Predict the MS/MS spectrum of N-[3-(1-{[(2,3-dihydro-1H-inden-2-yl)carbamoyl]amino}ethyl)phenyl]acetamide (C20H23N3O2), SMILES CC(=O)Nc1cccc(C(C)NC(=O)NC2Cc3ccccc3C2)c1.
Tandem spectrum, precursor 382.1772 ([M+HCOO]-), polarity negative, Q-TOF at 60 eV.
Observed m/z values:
118.0288 / 60
118.0675 / 292
135.0931 / 1000
160.0767 / 690
161.0720 / 125
175.0906 / 37
177.1025 / 541
177.1104 / 94
178.1008 / 20
